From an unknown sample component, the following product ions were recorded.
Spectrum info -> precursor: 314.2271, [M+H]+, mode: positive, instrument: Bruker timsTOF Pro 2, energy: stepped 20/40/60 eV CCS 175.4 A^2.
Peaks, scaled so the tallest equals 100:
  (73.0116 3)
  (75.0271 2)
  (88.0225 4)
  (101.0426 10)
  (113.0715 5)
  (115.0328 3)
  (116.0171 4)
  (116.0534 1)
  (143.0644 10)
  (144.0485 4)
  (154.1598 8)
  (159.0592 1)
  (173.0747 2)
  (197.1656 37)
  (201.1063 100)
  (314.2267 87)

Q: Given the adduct [M+H]+, what is the neutral mass? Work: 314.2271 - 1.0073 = 313.2198 Da.
Considering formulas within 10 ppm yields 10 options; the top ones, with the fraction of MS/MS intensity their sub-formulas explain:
C16H31N3OS +3.3 ppm, 100%
C13H29F2N3O3 +6.8 ppm, 53%
C9H28FN9S +8.2 ppm, 10%
C13H27N7O2 -8.9 ppm, 25%
The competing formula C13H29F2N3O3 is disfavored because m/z 101.0426, explained by C16H31N3OS as C5H9S+, is not a subformula ion of it.
Most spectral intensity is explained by C16H31N3OS; it sits at +3.3 ppm with RDBE 3.
The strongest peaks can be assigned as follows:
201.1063 C9H17N2OS+, loss of C7H15N
197.1656 C11H21N2O+, loss of C5H11NS
154.1598 C10H20N+, loss of C6H12N2OS
144.0485 C6H10NOS+, loss of C10H22N2
143.0644 C6H11N2S+, loss of C10H21NO
116.0171 C4H6NOS+, loss of C12H26N2
113.0715 C5H9N2O+, loss of C11H23NS
101.0426 C5H9S+, loss of C11H23N3O
88.0225 C3H6NS+, loss of C13H26N2O
Parts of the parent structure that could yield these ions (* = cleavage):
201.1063 *CC(C)NC(=O)N1CCCSCC1
197.1656 *C(=O)NC(C)CN1CC(C)CC(C)C1
154.1598 *C(C)CN1CC(C)CC(C)C1
144.0485 *C(=O)N1CCCSCC1
Our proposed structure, CC1CC(C)CN(CC(C)NC(=O)N2CCCSCC2)C1, matches the formula C16H31N3OS.
